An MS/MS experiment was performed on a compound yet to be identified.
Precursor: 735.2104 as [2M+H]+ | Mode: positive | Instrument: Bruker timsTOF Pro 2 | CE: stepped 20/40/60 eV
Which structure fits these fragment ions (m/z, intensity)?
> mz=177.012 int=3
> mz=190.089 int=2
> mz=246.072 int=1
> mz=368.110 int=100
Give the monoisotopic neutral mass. 367.1024. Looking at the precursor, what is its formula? C32H43N6O6S4+. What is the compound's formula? C16H21N3O3S2. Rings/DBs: 8. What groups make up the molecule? amide, sulfonamide, benzene ring, pyrrolidine, thiazole. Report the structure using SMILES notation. CCCCS(=O)(=O)N1CCCC1C(=O)Nc1ccc2ncsc2c1.
